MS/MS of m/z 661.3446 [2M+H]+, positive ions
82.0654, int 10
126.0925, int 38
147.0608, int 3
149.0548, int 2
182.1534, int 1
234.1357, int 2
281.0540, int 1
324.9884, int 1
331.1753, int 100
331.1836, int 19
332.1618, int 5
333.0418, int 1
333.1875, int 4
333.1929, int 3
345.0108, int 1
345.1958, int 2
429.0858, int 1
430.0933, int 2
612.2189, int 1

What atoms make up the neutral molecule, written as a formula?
C17H22N4O3
Top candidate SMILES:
Cc1noc(COc2ccc(NC(=O)CCC3CCNC3)cc2)n1
MS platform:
Bruker timsTOF Pro 2
CE:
20/40/60 eV combined
Collision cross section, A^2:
238.4
